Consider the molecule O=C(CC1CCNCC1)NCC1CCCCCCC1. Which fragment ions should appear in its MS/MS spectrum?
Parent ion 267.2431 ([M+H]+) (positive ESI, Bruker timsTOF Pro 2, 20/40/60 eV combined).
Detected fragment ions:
productMz: [67.042,69.070,80.050,82.065,83.050,83.086,126.092,142.160,250.217,267.244]
i: [3,3,5,79,11,3,99,5,5,100]
annotation: ["C4H5N+","C5H9+","C5H6N+","C5H8N+","C5H7O+","C6H11+","C7H12NO+","C9H20N+","C16H28NO+","C16H31N2O+"]
CCS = 175.5
